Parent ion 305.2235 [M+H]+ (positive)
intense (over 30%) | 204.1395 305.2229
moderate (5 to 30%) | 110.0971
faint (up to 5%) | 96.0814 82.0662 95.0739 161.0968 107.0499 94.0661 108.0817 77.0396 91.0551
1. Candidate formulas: C15H29FN2O3 (0.0 ppm), C17H33ClO2 (-2.2 ppm), C18H28N2O2 (+3.8 ppm), C13H29ClN6 (+6.6 ppm), C13H26F2N6 (-8.1 ppm); 10 CHNOPSFCl formulas within 10 ppm
2. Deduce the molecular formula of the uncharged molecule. C18H28N2O2
3. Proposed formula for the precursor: C18H29N2O2+
4. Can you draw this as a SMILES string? CC(C)NC(=O)CCN1CCC(COc2ccccc2)CC1
5. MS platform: Bruker timsTOF Pro 2
6. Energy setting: stepped 20/40/60 eV
